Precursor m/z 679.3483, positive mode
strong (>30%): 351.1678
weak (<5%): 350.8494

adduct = [2M+Na]+
formula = C19H24N2O3
precursor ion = C38H48N4NaO6+
fragments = 351.1678 C19H24N2NaO3+
instrument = Bruker timsTOF Pro 2
collision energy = 40 eV
ccs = 258.1
